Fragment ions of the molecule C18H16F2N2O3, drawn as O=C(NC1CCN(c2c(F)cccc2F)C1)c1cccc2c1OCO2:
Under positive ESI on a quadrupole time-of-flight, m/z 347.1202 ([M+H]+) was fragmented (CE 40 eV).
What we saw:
> 30 % at m/z 149.024 [C8H5O3+].
5–30 % at m/z 140.031 [C7H4F2N+] / 182.078 [C10H10F2N+].
≤ 5 % at m/z 121.029 [C7H5O2+] / 142.047 [C7H6F2N+].
CCS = 176.3
